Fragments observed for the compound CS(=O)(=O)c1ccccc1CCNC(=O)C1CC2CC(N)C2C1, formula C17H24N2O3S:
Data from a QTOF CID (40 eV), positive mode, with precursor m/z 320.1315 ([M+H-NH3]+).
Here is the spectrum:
strong (>30%): 93.070 [C7H9+] 183.048 [C9H11O2S+]
medium (5-30%): 77.038 [C6H5+] 91.055 [C7H7+] 104.062 [C8H8+] 121.064 [C8H9O+] 200.073 [C9H14NO2S+]
CCS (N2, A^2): 168.3
